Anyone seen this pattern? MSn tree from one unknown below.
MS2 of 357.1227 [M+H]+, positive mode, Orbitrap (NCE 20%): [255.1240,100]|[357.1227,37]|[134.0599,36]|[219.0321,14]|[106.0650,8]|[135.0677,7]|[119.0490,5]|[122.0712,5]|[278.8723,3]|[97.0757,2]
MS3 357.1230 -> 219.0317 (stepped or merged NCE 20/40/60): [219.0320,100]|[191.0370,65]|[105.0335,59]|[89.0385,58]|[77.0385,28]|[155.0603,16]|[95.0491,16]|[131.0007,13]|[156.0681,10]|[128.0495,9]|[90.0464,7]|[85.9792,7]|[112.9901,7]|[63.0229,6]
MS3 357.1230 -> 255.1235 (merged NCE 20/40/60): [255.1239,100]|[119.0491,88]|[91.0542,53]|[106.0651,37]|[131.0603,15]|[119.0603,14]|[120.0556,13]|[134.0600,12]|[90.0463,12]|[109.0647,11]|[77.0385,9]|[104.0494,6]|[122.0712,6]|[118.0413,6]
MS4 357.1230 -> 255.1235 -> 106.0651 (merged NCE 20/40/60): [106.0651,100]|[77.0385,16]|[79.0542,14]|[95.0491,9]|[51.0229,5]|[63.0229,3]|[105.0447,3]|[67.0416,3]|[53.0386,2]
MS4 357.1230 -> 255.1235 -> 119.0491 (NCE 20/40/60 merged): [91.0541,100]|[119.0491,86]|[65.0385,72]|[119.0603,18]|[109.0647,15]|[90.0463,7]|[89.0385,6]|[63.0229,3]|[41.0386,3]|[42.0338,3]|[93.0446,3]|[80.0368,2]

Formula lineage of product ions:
C17H18ClN6O+ -(C6H10N4)-> C11H8ClN2O+
C17H18ClN6O+ -(C3H3ClN2)-> C14H15N4O+ -(C7H7N3O)-> C7H8N+
C17H18ClN6O+ -(C3H3ClN2)-> C14H15N4O+ -(C6H8N4)-> C8H7O+
Chemical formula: C17H17ClN6O. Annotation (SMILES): Cc1nn(C)cc1C=NNC(=O)c1ccc(Cn2cc(Cl)cn2)cc1.
